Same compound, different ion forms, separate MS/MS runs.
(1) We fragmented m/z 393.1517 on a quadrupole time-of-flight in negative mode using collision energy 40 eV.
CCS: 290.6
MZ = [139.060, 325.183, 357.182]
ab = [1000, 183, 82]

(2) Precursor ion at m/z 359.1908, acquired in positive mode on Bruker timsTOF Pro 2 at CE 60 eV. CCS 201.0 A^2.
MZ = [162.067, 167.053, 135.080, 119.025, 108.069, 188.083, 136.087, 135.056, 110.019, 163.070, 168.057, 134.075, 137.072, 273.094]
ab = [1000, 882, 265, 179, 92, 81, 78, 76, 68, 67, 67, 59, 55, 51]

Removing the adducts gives 358.1823 from 393.1517 as [M+Cl]-; 358.1835 from 359.1908 as [M+H]+.
Which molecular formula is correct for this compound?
C19H26N4OS
Which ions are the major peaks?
from the [M+H]+ precursor, 188.083 C10H10N3O+; 167.053 C9H11OS+; 162.067 C8H8N3O+; 119.025 C6H3N2O+; 108.069 C6H8N2+
SMILES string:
CCCc1cc(C(=O)Nc2ccc(N3CCN(C)CC3)nc2)sc1C
